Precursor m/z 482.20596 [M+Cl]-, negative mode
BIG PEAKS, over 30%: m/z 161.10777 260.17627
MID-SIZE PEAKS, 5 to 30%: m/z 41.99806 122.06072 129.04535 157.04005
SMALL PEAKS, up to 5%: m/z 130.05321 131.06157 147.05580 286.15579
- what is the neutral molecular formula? C24H29N7O2
- Fragmentation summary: 260.17627 C15H22N3O-, 161.10777 C10H13N2-, 129.04535 C8H5N2-, 122.06072 C7H8NO-, 41.99806 CNO-
- Marker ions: 41.99806 = cyanate
- Inferred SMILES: CCCC(NC(=O)Cc1ccc(-n2cnnn2)cc1)C(=O)Nc1cccc(N2CCCC2)c1
- MS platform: Orbitrap ID-X
- Energy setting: NCE 60%
